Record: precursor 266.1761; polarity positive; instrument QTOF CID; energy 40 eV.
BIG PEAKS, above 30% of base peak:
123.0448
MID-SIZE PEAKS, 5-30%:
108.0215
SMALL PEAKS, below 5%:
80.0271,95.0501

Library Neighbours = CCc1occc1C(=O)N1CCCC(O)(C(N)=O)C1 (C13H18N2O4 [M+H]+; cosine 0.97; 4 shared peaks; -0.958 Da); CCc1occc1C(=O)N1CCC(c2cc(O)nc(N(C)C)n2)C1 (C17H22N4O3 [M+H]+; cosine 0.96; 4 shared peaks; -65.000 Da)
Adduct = [M+H]+
Neutral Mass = 265.1678
Formula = C15H23NO3
Fragments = 123.0448 C7H7O2+, 108.0215 C6H4O2+
Smiles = CCc1occc1C(=O)N1CCCCC(COC)C1
